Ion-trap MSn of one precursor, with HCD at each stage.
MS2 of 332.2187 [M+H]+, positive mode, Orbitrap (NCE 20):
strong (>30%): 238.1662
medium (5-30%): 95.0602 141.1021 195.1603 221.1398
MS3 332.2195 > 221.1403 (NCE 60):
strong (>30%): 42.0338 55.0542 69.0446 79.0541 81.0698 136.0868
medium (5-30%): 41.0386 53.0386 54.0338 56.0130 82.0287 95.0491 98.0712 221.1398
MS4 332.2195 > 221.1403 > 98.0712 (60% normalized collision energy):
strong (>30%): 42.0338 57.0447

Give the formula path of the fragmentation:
C16H26N7O+ -(C5H9N3)-> C11H17N4O+ -(C7H9NO)-> C4H8N3+
{"formula": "C16H25N7O", "smiles": "Cc1nc(C)n(CC2CCCN(C(=O)NC(C)c3cn[nH]c3)C2)n1"}
